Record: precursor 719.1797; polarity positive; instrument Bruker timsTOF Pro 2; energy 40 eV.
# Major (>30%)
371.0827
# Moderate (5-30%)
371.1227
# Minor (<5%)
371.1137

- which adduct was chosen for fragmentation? [2M+Na]+
- Provide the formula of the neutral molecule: C17H17FN2O3S
